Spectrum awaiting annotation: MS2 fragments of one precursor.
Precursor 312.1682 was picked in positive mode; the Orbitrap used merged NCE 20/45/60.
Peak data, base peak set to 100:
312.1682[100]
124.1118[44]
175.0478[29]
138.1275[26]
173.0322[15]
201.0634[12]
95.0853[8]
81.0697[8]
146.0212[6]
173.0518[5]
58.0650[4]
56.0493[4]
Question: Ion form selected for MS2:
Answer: [M+H]+
Question: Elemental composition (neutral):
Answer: C16H20F3N3
Question: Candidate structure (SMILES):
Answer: FC(F)(F)c1cc(N2CC(N3CC4CCCC4C3)C2)ccn1
